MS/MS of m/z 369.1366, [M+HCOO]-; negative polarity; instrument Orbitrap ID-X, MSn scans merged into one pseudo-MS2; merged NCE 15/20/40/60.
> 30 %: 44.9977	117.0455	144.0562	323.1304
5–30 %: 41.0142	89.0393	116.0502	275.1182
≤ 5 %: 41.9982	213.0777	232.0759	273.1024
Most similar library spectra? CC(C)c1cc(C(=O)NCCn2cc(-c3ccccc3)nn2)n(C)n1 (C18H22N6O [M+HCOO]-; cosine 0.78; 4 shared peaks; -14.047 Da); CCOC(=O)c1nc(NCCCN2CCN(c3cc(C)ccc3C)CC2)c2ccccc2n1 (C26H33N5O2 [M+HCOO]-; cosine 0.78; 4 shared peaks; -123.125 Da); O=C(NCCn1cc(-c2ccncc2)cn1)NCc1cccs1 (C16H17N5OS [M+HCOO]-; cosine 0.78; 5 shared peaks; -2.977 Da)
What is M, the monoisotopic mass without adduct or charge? 324.1386
Candidate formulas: C18H17FN4O (-0.7 ppm), C10H19ClF2N8 (-1.6 ppm), C21H16N4 (+2.8 ppm), C15H26F2OS2 (-2.8 ppm), C14H26Cl2N2O2 (+3.9 ppm); 22 CHNOPSFCl formulas within 5 ppm
Based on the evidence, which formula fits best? C18H17FN4O
Which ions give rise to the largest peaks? 323.1304 C18H16FN4O-; 144.0562 C8H6N3-; 116.0502 C8H6N-; 89.0393 C7H5-
Structure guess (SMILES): Cc1cccc(C(=O)NCCn2cc(-c3ccccc3)nn2)c1F
